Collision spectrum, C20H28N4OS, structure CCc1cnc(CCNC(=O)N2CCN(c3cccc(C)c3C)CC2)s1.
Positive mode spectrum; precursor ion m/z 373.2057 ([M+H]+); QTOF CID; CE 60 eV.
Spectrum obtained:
> 30 % at m/z 140.0538 [C7H10NS+].
5–30 % at m/z 87.0270 / 112.0224 [C5H6NS+] / 125.0306 [C6H7NS+] / 127.0461 [C6H9NS+] / 132.0817 [C9H10N+] / 133.0897 [C9H11N+] / 148.1131 [C10H14N+] / 183.0598 [C8H11N2OS+].
≤ 5 % at m/z 85.0116 / 131.0758 / 191.1555 [C12H19N2+].
CCS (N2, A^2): 201.9
